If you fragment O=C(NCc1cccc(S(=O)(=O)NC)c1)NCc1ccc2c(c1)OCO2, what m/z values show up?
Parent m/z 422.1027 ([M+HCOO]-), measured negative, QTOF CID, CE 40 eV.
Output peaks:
+++ (over 30%) at m/z 197.0398; 199.0548; 225.0344.
++ (5 to 30%) at m/z 135.0926; 146.0245; 148.0399; 170.0282; 176.0349; 333.0918; 376.0973.
+ (up to 5%) at m/z 104.0512; 121.0297; 133.0779; 136.0394; 149.0720; 316.0665.
